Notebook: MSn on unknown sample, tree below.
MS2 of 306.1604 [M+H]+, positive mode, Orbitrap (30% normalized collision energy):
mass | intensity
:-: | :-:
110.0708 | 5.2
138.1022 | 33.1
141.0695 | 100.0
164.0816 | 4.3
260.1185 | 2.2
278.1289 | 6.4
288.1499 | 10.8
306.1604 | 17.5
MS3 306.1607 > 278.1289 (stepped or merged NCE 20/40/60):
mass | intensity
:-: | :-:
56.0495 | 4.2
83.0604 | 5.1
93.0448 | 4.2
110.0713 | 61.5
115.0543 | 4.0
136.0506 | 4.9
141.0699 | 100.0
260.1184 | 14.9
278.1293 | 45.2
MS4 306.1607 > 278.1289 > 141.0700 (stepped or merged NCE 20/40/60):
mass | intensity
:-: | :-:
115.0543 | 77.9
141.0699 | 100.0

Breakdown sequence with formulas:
C19H20N3O+ -(C2H4)-> C17H16N3O+ -(C6H7N3O)-> C11H9+
1. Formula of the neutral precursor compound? C19H19N3O
2. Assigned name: CDK5 inhibitor 20-223
3. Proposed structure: [nH]1nc(NC(=O)Cc2ccc3ccccc3c2)cc1C1CCC1
